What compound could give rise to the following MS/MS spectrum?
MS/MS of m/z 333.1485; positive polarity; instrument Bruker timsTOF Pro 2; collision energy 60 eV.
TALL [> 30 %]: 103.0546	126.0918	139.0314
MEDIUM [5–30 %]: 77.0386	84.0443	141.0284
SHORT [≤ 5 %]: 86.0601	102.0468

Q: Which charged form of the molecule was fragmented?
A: [M+H]+
Q: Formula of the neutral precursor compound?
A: C17H21ClN4O
Q: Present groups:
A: amide; benzene ring; aryl chloride
Q: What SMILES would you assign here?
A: CC(c1ccc(Cl)cc1)N(C(=O)CCCn1cncn1)C1CC1
Q: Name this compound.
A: N-[1-(4-chlorophenyl)ethyl]-N-cyclopropyl-4-(1H-1,2,4-triazol-1-yl)butanamide
